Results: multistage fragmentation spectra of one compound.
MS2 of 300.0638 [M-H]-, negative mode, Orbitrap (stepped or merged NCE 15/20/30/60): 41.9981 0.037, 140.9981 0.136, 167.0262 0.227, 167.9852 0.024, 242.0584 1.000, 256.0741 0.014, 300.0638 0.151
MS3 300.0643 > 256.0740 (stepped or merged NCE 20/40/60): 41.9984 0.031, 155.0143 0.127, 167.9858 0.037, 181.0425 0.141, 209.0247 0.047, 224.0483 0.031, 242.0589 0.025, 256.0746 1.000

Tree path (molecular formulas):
C13H15ClNO5- -(CO2)-> C12H15ClNO3-
- Which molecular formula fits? C13H16ClNO5
- Which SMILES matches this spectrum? COC(C)(C)C(=O)Nc1ccc(OCC(=O)O)c(Cl)c1
- Compound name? 2-[2-chloro-4-(2-methoxy-2-methylpropanamido)phenoxy]acetic acid
